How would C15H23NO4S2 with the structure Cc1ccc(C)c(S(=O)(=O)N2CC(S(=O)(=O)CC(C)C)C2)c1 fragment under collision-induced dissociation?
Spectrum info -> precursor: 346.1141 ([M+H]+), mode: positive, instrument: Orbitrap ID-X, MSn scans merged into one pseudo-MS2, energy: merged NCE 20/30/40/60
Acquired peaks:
# strong
105.070; 123.080; 169.032
# medium
51.023; 77.038; 79.054; 95.049; 103.054; 108.057; 224.074; 346.114
